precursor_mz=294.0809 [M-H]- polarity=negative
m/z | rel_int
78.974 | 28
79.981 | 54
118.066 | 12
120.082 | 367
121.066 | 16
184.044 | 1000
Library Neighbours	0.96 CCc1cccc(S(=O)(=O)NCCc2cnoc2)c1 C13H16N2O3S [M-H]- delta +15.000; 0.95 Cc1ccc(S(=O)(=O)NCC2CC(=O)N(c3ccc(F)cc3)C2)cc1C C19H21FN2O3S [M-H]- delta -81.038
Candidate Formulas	C12H11F2N5O2 (+0.3 ppm), C14H17NO4S (+1.2 ppm), C9H15ClF5N3 (+2.4 ppm), C9H12F3N5O3 (-3.5 ppm), C10H16F2N3O3P (-5.3 ppm); 38 CHNOPSFCl formulas within 10 ppm
Formula	C14H17NO4S
Smiles	Cc1ccc(S(=O)(=O)NC2C=CC(C(=O)O)C2)cc1C
Instrument	Bruker timsTOF Pro 2
Collision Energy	40 eV
Ccs	165.8
